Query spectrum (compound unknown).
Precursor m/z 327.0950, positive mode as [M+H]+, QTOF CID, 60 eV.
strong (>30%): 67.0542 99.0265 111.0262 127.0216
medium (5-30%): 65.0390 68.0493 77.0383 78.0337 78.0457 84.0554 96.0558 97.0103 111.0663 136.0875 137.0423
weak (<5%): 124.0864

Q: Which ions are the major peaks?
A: 136.0875 C7H10N3+, 111.0262 C6H7S+, 99.0265 C5H7S+, 97.0103 C5H5S+, 84.0554 C3H6N3+
Q: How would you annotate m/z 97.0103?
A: C5H5S+
Q: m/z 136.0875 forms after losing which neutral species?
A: C6H9NO2S2
Q: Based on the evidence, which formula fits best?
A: C13H18N4O2S2
Q: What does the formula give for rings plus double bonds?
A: 7
Q: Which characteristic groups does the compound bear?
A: sulfonamide; thiophene
Q: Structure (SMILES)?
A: Cc1cc(S(=O)(=O)NCc2nnc(C)n2C2CC2)sc1C
